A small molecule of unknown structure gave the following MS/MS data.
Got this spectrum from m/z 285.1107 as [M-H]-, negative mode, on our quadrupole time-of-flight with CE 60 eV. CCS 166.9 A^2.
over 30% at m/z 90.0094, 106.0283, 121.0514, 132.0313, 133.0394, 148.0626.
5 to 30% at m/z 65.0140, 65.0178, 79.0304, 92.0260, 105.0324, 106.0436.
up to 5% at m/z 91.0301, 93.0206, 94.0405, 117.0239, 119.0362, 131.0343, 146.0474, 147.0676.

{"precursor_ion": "C13H13N6O2-", "fragments": "148.0626 C6H6N5-; 133.0394 C7H5N2O-; 132.0313 C5H2N5-; 121.0514 C5H5N4-; 106.0283 C6H4NO-", "formula": "C13H14N6O2", "groups": "amide, aniline nitrogen, furan, pyrazole, pyrimidine", "smiles": "Cn1ncc2c(NCCNC(=O)c3ccco3)ncnc21"}
